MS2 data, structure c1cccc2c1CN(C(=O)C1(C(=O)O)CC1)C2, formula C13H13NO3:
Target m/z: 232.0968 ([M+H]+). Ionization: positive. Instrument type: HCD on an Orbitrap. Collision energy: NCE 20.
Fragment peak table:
FAINT (≤ 5 %): 69.033 [C4H5O+]; 95.012 [C5H3O2+]; 115.039 [C5H7O3+]; 146.060 [C9H8NO+] | MODERATE (5–30 %): 113.023 [C5H5O3+]; 118.065 [C8H8N+]; 120.080 [C8H10N+]; 232.097 [C13H14NO3+] | INTENSE (> 30 %): 97.028 [C5H5O2+]; 214.086 [C13H12NO2+]
